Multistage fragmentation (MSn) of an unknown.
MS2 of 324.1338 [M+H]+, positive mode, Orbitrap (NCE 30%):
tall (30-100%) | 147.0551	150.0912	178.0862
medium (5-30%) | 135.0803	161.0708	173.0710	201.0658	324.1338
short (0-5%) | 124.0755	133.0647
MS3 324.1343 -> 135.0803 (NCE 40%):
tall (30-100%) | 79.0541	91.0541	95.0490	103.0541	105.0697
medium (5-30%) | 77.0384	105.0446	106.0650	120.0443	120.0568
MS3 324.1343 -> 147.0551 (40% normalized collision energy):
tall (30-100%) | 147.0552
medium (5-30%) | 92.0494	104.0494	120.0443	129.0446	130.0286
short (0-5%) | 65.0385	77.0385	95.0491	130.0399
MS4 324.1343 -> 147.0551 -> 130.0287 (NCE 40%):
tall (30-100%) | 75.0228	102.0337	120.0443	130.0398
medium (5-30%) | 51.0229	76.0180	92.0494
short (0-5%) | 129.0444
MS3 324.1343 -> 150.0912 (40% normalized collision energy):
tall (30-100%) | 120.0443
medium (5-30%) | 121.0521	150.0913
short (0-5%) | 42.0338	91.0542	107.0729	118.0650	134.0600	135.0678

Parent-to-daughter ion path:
C18H18N3O3+ -(C10H11NO2)-> C8H7N2O+ -(H3N)-> C8H4NO+
C18H18N3O3+ -(C9H6N2O2)-> C9H12NO+
Which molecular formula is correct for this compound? C18H17N3O3. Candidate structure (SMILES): COc1ccccc1NC(=O)C(C)n1cnc2ccccc2c1=O.
